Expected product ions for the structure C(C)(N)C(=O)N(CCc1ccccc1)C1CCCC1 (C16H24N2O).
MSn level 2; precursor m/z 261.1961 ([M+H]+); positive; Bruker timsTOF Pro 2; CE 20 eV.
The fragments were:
strong [> 30 %]: 190.1598 [C13H20N+] | medium [5–30 %]: 105.0707 [C8H9+], 122.0974 [C8H12N+], 261.1968 [C16H25N2O+] | weak [≤ 5 %]: 193.1348 [C11H17N2O+]
Collision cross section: 161.5
